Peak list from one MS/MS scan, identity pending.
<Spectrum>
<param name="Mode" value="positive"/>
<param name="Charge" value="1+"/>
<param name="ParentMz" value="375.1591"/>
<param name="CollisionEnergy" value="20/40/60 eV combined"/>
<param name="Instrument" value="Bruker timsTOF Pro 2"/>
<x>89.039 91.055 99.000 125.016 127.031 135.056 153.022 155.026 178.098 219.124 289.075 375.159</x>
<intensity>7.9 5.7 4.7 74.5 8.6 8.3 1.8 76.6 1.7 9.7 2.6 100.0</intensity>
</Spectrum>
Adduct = [M+H]+
Formula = C19H23ClN4O2
Smiles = COc1ccc(Cl)cc1CN1CCN(C(=O)c2n[nH]c3c2CCC3)CC1
